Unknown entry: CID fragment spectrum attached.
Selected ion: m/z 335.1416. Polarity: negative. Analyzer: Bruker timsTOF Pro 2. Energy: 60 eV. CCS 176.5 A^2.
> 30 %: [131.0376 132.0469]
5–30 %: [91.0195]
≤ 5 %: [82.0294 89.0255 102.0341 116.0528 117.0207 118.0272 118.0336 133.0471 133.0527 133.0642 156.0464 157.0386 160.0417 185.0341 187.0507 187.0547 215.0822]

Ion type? [M-H]-. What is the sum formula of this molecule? C17H21FN2O4. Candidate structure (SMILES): CCOC(=O)CCN(C(=O)c1ccc(F)c(NC(C)=O)c1)C1CC1.
